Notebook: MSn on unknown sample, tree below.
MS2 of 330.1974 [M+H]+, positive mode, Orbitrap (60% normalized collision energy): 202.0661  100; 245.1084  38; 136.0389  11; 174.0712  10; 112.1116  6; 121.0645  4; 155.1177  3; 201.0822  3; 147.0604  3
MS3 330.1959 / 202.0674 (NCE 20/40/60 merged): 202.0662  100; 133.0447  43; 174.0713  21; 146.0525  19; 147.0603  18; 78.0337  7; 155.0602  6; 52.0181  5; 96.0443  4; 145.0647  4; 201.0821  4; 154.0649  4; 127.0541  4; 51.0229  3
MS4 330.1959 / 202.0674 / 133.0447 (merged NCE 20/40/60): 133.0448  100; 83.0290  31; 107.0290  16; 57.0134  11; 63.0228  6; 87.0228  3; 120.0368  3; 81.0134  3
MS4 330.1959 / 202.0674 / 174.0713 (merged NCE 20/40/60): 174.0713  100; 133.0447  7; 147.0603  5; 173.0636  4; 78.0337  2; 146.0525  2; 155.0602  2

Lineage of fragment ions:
C19H25FN3O+, minus C7H16N2 gives C12H9FNO+, minus CO gives C11H9FN+
Determine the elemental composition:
C19H24FN3O
Compound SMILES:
Cn1cc(-c2ccc(F)cc2)cc1C(=O)NCCN1CCCCC1
What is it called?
4-(4-FLUOROPHENYL)-1-METHYL-N-[2-(PIPERIDIN-1-YL)ETHYL]-1H-PYRROLE-2-CARBOXAMIDE
